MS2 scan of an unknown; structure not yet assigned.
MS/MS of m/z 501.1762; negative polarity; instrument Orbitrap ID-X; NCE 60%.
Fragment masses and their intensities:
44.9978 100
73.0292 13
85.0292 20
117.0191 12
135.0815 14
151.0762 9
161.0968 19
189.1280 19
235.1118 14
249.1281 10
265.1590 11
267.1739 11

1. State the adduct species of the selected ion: [M+HCOO]-
2. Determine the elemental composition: C25H28O8
3. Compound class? Organoheterocyclic compounds > Furopyrans
4. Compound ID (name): Dehydroaustinol
5. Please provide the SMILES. C=C1C2(C=CC(=O)OC2(C)C)CCC2(C)C13OC14C(=O)OC(C)(C(=C)C12C(=O)OC4C)C3O
6. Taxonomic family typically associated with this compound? Trichocomaceae
